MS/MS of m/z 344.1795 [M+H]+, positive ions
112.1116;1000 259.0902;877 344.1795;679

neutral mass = 343.1718
formula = C19H25N3OS
fragments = 259.0902 C14H15N2OS+; 112.1116 C7H14N+
smiles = CCOc1ccc(-c2ccc(SCCN3CCCCC3)nn2)cc1
instrument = Orbitrap ID-X
collision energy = 20% (normalized)
